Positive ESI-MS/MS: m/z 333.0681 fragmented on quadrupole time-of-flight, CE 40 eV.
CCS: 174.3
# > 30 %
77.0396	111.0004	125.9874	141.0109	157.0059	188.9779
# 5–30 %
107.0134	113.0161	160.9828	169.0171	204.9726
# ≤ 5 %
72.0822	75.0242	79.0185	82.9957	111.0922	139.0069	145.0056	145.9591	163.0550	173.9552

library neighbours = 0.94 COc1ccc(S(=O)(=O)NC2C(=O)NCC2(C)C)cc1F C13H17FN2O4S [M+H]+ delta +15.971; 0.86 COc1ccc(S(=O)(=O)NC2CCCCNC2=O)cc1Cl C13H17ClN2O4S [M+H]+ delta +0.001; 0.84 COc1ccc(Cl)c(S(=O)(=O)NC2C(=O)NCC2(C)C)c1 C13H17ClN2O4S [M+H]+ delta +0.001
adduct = [M+H]+
formula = C13H17ClN2O4S
fragments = 188.9779 C7H6ClO2S+; 157.0059 C5H5N2O2S+; 141.0109 C7H6ClO+
diagnostic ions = 77.0396 = phenyl, 72.0822 = valine immonium
smiles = COc1ccc(S(=O)(=O)NC2C(=O)NCC2(C)C)cc1Cl
